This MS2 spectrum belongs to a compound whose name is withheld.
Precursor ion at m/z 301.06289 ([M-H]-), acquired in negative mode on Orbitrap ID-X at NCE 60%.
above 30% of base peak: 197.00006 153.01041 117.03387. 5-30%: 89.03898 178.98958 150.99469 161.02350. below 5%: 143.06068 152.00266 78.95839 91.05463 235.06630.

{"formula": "C17H15ClO3", "groups": "ester; phenol; benzene ring; aryl chloride", "smiles": "O=C(C=Cc1ccc(Cl)c(O)c1)OCCc1ccccc1"}
